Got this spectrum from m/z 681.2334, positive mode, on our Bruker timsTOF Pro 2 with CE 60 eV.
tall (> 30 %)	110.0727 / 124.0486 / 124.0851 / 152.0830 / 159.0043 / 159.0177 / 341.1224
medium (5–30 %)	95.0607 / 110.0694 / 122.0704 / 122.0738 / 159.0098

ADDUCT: [2M+H]+
FORMULA: C15H15F3N4O2
FRAGMENTS: 341.1224 C15H16F3N4O2+, 124.0851 C6H10N3+, 124.0486 C5H6N3O+, 122.0704 C6H8N3+, 110.0694 C5H8N3+, 95.0607 C5H7N2+
GROUPS: amide, benzene ring, aryl fluoride
NAME: 2,3,4-trifluoro-N-methyl-N-{[(2S,3S)-3-(1H-1,2,4-triazol-5-yl)oxolan-2-yl]methyl}benzamide
SMILES: CN(CC1OCCC1c1ncn[nH]1)C(=O)c1ccc(F)c(F)c1F
